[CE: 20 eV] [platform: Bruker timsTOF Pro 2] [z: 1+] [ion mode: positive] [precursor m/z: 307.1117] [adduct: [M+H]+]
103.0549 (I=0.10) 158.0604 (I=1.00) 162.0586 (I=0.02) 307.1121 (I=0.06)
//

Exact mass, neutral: 306.1038. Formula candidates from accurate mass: C15H18N2O3S (+2.0 ppm), C14H23ClO3S (-4.0 ppm), C9H21Cl2FN4O2 (+6.1 ppm); 52 CHNOPSFCl formulas within 10 ppm. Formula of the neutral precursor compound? C15H18N2O3S. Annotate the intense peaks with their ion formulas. 158.0604 C10H8NO+. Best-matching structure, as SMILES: CN(Cc1ncc(-c2ccccc2)o1)C1CCS(=O)(=O)C1.
